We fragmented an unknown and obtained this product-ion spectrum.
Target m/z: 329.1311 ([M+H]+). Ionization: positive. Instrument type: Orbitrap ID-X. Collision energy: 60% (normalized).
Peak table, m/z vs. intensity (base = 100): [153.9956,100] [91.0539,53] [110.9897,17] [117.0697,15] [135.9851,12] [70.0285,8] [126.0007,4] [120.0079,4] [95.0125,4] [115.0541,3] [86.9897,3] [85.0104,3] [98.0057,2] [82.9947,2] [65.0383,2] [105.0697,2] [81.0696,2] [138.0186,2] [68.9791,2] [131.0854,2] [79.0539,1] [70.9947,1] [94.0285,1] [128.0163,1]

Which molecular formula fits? C18H20N2O2S
Q: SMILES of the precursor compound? C1CCN(C(=O)c2cc(C(N)=O)cs2)C1CCc1ccccc1
